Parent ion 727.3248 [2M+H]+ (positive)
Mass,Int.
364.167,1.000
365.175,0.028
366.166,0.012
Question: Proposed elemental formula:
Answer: C21H21N3O3
Question: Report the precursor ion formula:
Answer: C42H43N6O6+
Question: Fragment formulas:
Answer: 364.167 C21H22N3O3+
Question: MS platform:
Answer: Bruker timsTOF Pro 2
Question: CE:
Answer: 20 eV
Question: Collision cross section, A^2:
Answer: 259.4
